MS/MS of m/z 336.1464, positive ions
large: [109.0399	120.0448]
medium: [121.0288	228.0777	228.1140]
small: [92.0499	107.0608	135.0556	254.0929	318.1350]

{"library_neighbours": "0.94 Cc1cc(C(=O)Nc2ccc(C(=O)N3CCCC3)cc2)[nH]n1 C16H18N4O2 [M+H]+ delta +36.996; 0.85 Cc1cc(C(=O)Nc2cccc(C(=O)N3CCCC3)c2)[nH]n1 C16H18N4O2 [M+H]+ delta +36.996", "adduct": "[M+H]+", "formula": "C18H17N5O2", "precursor_ion": "C18H18N5O2+", "smiles": "Cc1cc(C(=O)Nc2ccc(C(=O)NCc3ccncc3)cc2)[nH]n1", "instrument": "Bruker timsTOF Pro 2", "collision_energy": "40 eV", "ccs": "195.3"}
